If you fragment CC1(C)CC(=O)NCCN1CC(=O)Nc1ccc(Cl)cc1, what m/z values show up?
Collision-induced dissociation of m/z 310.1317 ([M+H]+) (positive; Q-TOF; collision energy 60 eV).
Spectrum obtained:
S (>30%) | 83.0497 [C5H7O+], 126.0919 [C7H12NO+], 86.0606 [C4H8NO+], 99.0563 [C4H7N2O+]
M (5-30%) | 82.0655 [C5H8N+], 70.0657 [C4H8N+], 70.0287 [C3H4NO+], 72.0466 [C3H6NO+]
W (<5%) | 140.0283 [C7H7ClN+], 140.0246, 79.0562 [C6H7+], 168.0606, 117.0576 [C8H7N+], 104.0522 [C7H6N+]
